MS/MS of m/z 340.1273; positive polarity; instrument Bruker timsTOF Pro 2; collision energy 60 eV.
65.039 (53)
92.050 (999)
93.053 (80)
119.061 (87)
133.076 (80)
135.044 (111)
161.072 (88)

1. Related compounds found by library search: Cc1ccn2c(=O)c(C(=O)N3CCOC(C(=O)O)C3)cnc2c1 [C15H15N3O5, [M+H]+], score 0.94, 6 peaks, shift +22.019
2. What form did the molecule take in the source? [M+H]+
3. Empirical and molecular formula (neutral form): C16H16F3N3O2
4. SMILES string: Cc1ccc2ncc(C(=O)N(CC(F)(F)F)C3CCC3)c(=O)n2c1
